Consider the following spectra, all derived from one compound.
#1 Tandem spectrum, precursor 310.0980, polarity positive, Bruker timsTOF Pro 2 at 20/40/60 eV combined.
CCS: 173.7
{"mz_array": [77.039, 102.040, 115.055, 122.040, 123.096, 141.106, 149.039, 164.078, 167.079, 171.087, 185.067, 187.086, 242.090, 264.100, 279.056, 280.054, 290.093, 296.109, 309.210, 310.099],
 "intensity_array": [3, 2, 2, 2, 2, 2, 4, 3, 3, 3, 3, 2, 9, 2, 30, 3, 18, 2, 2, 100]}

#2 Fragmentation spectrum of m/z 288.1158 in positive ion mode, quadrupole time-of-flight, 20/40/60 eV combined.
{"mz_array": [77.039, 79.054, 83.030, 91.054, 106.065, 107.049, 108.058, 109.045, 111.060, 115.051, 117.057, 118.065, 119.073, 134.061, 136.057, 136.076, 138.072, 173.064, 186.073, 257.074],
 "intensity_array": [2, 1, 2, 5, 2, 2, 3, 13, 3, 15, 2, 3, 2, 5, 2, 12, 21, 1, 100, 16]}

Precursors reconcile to 287.1088 from 310.0980 as [M+Na]+, 287.1085 from 288.1158 as [M+H]+.
FORMULA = C12H15F2N3O3
FRAGMENTS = from the [M+Na]+ precursor, 290.093 C12H14FN3NaO3+; 279.056 C11H10F2N2NaO3+; 242.090 C11H13N3NaO2+; 149.039 C9H6FO+
NAME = 1-(2-{[3-(difluoromethoxy)-2-methylphenyl]amino}acetyl)-3-methylurea
SMILES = CNC(=O)NC(=O)CNc1cccc(OC(F)F)c1C
